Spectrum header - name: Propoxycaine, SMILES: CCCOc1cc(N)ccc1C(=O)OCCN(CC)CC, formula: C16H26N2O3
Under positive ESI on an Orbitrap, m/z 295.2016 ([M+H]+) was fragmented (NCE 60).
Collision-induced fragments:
44.0493=22 "C2H6N+";
72.0805=32 "C4H10N+";
80.0492=15 "C5H6N+";
100.1118=67 "C6H14N+";
108.0441=7 "C6H6NO+";
109.0519=2 "C6H7NO+";
122.0599=4 "C7H8NO+";
136.0391=100 "C7H6NO2+";
150.0911=3 "C9H12NO+"
